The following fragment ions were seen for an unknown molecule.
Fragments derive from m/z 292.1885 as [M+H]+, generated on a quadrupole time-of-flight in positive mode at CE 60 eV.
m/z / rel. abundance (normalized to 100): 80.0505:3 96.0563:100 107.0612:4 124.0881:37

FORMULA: C13H21N7O
SMILES: CCn1nc(C)c(CN2CC(OC)C(c3c[nH]nn3)C2)n1
